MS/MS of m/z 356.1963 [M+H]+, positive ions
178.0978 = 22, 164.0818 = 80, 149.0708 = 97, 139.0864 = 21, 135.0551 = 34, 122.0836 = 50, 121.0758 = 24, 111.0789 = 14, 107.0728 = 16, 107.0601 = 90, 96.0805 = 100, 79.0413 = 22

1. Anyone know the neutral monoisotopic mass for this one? 355.1896
2. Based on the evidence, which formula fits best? C20H25N3O3
3. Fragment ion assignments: 164.0818 C8H10N3O+, 149.0708 C8H9N2O+, 135.0551 C7H7N2O+, 122.0836 C7H10N2+, 107.0601 C6H7N2+
4. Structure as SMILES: COCC1(CNC(=O)c2cnccc2N(C)C)OCCc2ccccc21
5. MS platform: Orbitrap ID-X
6. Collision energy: NCE 60
